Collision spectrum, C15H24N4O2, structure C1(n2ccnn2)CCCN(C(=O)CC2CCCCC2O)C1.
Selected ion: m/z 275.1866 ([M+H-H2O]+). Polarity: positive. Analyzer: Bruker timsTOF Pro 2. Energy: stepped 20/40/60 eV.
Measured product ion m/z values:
#, Product m/z, abundance
1, 84.0812, 999
2, 95.0835, 101
3, 153.1164, 95
4, 206.1521, 258
5, 206.1614, 62
6, 275.1867, 743
Ion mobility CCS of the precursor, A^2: 161.2
